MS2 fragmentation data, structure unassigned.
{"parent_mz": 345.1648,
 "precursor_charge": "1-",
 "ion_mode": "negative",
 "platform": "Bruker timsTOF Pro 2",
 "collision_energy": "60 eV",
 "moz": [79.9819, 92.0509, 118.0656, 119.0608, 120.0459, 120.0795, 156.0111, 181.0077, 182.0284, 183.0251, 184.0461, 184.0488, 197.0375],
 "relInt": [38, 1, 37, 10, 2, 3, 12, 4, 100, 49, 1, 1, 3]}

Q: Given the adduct [M-H]-, what is the neutral mass? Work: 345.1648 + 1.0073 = 346.1721 Da.
There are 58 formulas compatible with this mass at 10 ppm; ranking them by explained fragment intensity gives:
C19H26N2O2S +1.7 ppm, 98%
C16H25ClF2N4 -4.3 ppm, 93%
C10H23N10O2P -6.4 ppm, 91%
C16H24F2N2O4 +4.8 ppm, 84%
C16H27FN2O3S -1.6 ppm, 81%
Result: C19H26N2O2S explains the most MS/MS signal at +1.7 ppm, RDBE 8.
Here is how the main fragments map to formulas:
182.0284 C8H8NO2S-, loss of C11H17N
181.0077 C7H5N2O2S-, loss of C12H20
156.0111 C6H6NO2S-, loss of C13H19N
118.0656 C8H8N-, loss of C11H17NO2S
79.9819 H2NO2S-, loss of C19H23N
Substructures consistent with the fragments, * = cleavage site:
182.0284 *C(C)c1cccc(S(N)(=O)=O)c1
181.0077 *NC(*)c1cccc(S(N)(=O)=O)c1
156.0111 *c1cccc(S(N)(=O)=O)c1
118.0656 *NC(C)c1cccc(*)c1
The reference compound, CC(NCc1ccc(C(C)(C)C)cc1)c1cccc(S(N)(=O)=O)c1, has the formula C19H26N2O2S.
